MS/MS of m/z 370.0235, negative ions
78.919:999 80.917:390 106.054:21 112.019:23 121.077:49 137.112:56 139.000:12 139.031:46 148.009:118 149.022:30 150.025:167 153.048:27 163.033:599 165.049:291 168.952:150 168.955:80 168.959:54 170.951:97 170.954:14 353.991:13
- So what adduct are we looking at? [M-H]-
- Neutral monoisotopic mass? 371.0303
- Which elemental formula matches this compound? C14H18BrN3O2S
- Identify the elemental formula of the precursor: C14H17BrN3O2S-
- Major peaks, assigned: 168.952 C6H4BrN-, 121.077 C7H9N2-, 78.919 Br-
- Tentative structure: CCc1nn(C)c(CC)c1S(=O)(=O)Nc1ccc(Br)cc1
- Instrument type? Bruker timsTOF Pro 2
- Which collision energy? 60 eV
- CCS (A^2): 176.6
